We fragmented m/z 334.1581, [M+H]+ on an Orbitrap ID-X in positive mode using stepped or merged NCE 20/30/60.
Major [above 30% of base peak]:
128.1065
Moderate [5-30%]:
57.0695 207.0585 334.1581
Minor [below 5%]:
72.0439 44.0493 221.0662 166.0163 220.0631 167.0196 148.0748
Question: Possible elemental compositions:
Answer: C17H23N3O2S (-0.8 ppm), C9H25ClFN7OS (-1.7 ppm), C12H24ClN7S (+1.7 ppm), C12H26F2NO5P (-2.5 ppm); 23 CHNOPSFCl formulas within 5 ppm
Question: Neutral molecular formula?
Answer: C17H23N3O2S
Question: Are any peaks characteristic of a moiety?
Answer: 57.0695 = butyl cation
Question: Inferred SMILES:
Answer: COc1ccc(-c2cnc(SCCNC(=O)C(C)(C)C)[nH]2)cc1
